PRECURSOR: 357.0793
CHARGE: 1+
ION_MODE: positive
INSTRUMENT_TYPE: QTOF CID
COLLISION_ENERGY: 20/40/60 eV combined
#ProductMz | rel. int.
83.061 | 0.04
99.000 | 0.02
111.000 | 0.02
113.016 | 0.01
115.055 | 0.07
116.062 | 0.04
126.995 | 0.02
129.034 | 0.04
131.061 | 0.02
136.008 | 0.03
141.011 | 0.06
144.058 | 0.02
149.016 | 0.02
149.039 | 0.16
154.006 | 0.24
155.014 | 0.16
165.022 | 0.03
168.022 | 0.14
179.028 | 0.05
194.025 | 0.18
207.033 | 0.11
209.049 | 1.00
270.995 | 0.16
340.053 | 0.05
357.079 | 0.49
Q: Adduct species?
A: [M+H]+
Q: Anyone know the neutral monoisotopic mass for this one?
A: 356.0710
Q: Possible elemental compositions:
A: C14H17ClN4O3S (+2.9 ppm), C14H11F3N4O4 (-3.4 ppm), C15H7F3N8 (-7.2 ppm); 142 CHNOPSFCl formulas within 10 ppm
Q: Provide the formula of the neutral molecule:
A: C14H17ClN4O3S
Q: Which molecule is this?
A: (3R)-1-{[1-(5-chloro-2-methoxyphenyl)-1H-pyrazol-4-yl]sulfonyl}pyrrolidin-3-amine
Q: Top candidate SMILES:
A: COc1ccc(Cl)cc1-n1cc(S(=O)(=O)N2CCC(N)C2)cn1
